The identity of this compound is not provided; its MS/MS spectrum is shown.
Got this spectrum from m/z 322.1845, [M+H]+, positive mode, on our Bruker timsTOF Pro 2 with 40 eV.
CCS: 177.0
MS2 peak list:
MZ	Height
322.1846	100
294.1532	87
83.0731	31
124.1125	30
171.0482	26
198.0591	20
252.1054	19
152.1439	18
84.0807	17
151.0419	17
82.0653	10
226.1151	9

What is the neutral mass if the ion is [M+H]+? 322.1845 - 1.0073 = 321.1772 Da.
Formula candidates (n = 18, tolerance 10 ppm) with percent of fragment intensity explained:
C11H27N7S2 +0.9 ppm, 88%
C16H21F2N5 +2.2 ppm, 100%
C18H27NO2S +3.0 ppm, 91%
C10H23N7O5 +3.6 ppm, 94%
With C16H21F2N5, the peak at m/z 151.0419 becomes C6H4FN4+; with C10H23N7O5 it stays unassigned.
The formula C16H21F2N5 best accounts for the observed fragments, at +2.2 ppm and RDBE 8.
Fragment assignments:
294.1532 C14H18F2N5+, loss of ethylene (C2H4)
198.0591 C7H6F2N5+, loss of C9H16
171.0482 C6H5F2N4+, loss of C10H17N
124.1125 C8H14N+, loss of C8H8F2N4
83.0731 C5H9N+, loss of C11H13F2N4
Portions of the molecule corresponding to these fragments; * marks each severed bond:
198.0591 *CN(*)c1ccc2nnc(C(F)F)n2n1
171.0482 *c1ccc2nnc(C(F)F)n2n1
83.0731 *C1CCCCN1*
Record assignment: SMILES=C(F)(F)c1nnc2ccc(N3CCCCC3CC3CCC3)nn12; formula=C16H21F2N5
